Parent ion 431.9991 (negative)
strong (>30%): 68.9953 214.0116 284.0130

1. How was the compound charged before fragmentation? [M+Cl]-
2. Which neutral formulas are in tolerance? C12H11F4N5O2S2 (+1.7 ppm), C16H10ClF6NO2 (-1.8 ppm), C11H13ClF5N3O3S (+2.7 ppm); 108 CHNOPSFCl formulas within 5 ppm
3. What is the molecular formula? C16H10ClF6NO2
4. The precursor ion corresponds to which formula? C16H10Cl2F6NO2-
5. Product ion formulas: 214.0116 C9H3F3NO2-; 68.9953 CF3-
6. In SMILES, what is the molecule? O=C(Nc1ccc(C(O)(C(F)(F)F)C(F)(F)F)cc1)c1ccccc1Cl
7. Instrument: Orbitrap ID-X
8. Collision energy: NCE 60%
